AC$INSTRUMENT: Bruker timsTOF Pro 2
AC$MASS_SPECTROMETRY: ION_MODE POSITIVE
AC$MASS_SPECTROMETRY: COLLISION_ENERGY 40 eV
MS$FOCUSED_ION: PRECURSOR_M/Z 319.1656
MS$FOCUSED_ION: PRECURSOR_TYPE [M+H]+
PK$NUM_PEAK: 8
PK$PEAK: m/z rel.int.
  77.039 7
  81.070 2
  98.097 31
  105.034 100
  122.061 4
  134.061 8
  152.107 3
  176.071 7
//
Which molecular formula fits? C17H22N2O4. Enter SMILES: C1CCC(NC(=O)CCNC(=O)c2ccccc2)(C(=O)O)CC1.
